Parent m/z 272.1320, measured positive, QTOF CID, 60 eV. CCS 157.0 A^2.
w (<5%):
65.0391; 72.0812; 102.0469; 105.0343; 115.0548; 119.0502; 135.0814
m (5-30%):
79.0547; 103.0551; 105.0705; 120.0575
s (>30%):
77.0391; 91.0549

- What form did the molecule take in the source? [M+H]+
- What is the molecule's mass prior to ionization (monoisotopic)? 271.1242
- Precursor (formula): C13H22NO3S+
- Major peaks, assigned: 120.0575 C8H8O+, 105.0705 C8H9+, 103.0551 C8H7+, 91.0549 C7H7+, 77.0391 C6H5+
- Annotate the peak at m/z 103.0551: C8H7+
- Loss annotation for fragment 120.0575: C5H14NO2S
- What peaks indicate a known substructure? 77.0391 = phenyl
- Top-ranked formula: C13H21NO3S
- What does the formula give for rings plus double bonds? 4
- Anyone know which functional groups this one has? methoxy; sulfonamide; benzene ring
- Candidate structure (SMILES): c1(C)cc(C)c(S(=O)(=O)N(CC)CC)cc1OC
